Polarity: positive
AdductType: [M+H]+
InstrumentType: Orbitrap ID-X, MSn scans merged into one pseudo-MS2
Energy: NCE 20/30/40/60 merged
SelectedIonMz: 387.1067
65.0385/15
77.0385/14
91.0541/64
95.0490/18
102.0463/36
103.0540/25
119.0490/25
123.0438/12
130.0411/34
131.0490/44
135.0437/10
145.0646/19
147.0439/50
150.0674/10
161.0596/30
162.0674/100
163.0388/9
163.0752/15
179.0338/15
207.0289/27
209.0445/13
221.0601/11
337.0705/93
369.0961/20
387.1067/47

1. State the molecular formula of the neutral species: C20H18O8
2. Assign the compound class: Lignans, neolignans and related compounds / Coumarinolignans
3. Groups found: phenol, alcohol, methoxy, benzene ring
4. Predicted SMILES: COc1cc(C2Oc3c(OC)cc4ccc(=O)oc4c3OC2CO)ccc1O
5. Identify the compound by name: Cleomiscosin A
6. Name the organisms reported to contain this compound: Hibiscus taiwanensis, Brucea javanica and others
